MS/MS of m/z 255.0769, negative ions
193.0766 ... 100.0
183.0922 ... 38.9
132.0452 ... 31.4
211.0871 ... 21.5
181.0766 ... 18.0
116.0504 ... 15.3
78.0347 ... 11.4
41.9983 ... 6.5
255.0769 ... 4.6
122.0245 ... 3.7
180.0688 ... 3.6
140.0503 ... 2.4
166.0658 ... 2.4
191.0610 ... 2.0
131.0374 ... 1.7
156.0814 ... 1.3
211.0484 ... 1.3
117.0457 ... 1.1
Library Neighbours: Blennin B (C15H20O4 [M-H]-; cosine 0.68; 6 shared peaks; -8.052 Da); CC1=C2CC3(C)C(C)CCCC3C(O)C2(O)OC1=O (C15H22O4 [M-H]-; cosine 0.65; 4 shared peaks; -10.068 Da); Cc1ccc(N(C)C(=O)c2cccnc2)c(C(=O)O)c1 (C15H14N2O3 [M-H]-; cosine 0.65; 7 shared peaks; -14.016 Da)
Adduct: [M-H]-
Candidate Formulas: C8H13N6O2P (+1.6 ppm), C14H12N2O3 (-2.4 ppm), C9H21ClN2S2 (+2.8 ppm), C7H9FN8O2 (+3.6 ppm); 11 CHNOPSFCl formulas within 5 ppm
Formula: C14H12N2O3
Precursor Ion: C14H11N2O3-
Fragments: 211.0871 C13H11N2O-, 193.0766 C13H9N2-, 183.0922 C12H11N2-, 181.0766 C12H9N2-, 132.0452 C8H6NO-
Smiles: Cc1cccc(C(=O)O)c1NC(=O)c1ccncc1
Instrument: Orbitrap ID-X, MSn scans merged into one pseudo-MS2
Collision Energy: stepped or merged NCE 20/30/40/60
